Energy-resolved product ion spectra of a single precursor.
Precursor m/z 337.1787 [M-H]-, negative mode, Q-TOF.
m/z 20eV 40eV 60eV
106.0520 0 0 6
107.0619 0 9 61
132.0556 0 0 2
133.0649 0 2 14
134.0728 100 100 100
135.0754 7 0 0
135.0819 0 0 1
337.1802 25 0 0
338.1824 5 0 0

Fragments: 134.0728 C7H8N3-, 107.0619 C6H7N2-
Formula: C18H22N6O
Smiles: O=C(NCc1ccc(N2CCCC2)nc1)Nc1cnc(C2CC2)nc1
